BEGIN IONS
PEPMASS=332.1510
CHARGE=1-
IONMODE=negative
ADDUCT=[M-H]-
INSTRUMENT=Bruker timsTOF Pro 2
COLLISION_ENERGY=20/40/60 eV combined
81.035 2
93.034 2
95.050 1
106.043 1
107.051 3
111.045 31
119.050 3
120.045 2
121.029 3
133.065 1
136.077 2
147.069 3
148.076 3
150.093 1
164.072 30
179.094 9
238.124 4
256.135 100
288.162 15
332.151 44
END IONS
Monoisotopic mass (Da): 333.1576
Which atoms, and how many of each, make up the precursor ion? C18H22NO5-
Fragmentation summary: 256.135 C16H18NO2-, 164.072 C9H10NO2-, 111.045 C6H7O2-
Composition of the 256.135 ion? C16H18NO2-
Which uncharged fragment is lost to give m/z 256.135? C2H4O3
What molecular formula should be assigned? C18H23NO5
Compute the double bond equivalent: 8
Key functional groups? carboxylic acid, methoxy, tertiary amine, pyrrolidine, furan
Structure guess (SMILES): COCc1ccc(C2CCCN2C(C)c2cc(C)c(C(=O)O)o2)o1
